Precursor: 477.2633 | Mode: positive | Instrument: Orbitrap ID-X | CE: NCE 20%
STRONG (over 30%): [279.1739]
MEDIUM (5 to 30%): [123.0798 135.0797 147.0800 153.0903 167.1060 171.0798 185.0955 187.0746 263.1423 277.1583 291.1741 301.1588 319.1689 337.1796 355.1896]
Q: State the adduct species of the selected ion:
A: [M+H]+
Q: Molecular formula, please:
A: C27H37FO6
Q: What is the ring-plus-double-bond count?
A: 9
Q: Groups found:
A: ester; ketone; alcohol; steroid-type tetracycle
Q: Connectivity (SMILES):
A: C1(O)CC2(C)C(CC(C)C2(OC(=O)CCCC)C(=O)CO)C2CCC3=CC(=O)C=CC3(C)C12F
Q: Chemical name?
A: Betamethasone valerate
